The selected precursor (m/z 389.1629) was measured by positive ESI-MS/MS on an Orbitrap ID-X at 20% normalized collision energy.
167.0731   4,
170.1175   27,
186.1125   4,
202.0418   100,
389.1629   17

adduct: [M+H]+
candidate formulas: C21H25ClN2O3 (+0.7 ppm), C12H29N4O6PS (+2.8 ppm), C19H24N4O3S (-3.3 ppm); 53 CHNOPSFCl formulas within 5 ppm
formula: C21H25ClN2O3
class: Benzenoids > Benzene and substituted derivatives > Benzylethers
smiles: Clc1ccc(C(OC2CCN(CCCC(=O)O)CC2)c2ccccn2)cc1
name: Bepotastine
